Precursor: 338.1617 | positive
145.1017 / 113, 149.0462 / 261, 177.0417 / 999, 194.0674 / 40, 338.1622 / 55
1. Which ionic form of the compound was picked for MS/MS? [M+H]+
2. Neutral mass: 337.1539
3. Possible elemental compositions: C10H21ClFN9O (+0.8 ppm), C18H19N5O2 (+1.6 ppm), C10H20F5N5O2 (+2.1 ppm), C13H19F4N5O (+5.5 ppm), C13H25FN3O4P (-6.7 ppm); 38 CHNOPSFCl formulas within 10 ppm
4. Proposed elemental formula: C18H19N5O2
5. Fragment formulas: 194.0674 C7H8N5O2+, 177.0417 C7H5N4O2+, 149.0462 C6H5N4O+, 145.1017 C11H13+
6. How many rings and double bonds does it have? 12
7. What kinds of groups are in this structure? amide; benzene ring; pyrazole
8. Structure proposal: n12cnn(CC(=O)N3CC(C)(C)C3c3ccccc3)c(=O)c1ccn2
9. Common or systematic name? 5-[2-(3,3-dimethyl-2-phenylazetidin-1-yl)-2-oxoethyl]-4H,5H-pyrazolo[1,5-d][1,2,4]triazin-4-one
10. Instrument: Bruker timsTOF Pro 2
11. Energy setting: 20 eV
12. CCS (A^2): 251.5
